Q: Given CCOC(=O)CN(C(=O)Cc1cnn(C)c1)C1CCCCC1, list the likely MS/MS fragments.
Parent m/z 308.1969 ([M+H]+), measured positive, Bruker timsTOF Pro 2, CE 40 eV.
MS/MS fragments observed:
{"msms": {"95.061": 999, "104.071": 79, "123.056": 326, "141.066": 33, "152.082": 26}}
CCS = 181.8
